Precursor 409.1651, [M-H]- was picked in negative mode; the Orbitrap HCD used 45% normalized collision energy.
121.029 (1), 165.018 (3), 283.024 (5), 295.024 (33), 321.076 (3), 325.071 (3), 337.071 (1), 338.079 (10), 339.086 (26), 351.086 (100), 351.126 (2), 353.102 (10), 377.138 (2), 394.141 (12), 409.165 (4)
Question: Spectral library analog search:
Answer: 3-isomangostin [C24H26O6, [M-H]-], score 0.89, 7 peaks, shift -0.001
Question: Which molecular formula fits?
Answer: C24H26O6
Question: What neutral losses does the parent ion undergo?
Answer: CH3 (a methyl radical) to 394.141
Question: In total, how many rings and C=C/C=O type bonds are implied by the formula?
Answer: 12
Question: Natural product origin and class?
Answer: Shikimates and Phenylpropanoids / Xanthones
Question: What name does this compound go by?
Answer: 1-Isomangostin
Question: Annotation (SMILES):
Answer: COc1c(O)cc2oc3cc(O)c4c(c3c(=O)c2c1CC=C(C)C)OC(C)(C)CC4
Question: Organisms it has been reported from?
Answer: Garcinia mangostana
